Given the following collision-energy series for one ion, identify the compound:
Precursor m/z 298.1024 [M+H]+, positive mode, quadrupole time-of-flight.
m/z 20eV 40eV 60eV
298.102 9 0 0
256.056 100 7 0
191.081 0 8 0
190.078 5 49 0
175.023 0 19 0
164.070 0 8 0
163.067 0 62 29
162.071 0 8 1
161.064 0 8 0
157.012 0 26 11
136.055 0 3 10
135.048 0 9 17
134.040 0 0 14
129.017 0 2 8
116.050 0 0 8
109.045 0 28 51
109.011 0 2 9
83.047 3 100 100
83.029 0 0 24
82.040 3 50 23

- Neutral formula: C13H16FN3O2S
- Structure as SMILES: c1c(C)ccc(F)c1S(=O)(=O)Nc1ccnn1C(C)C
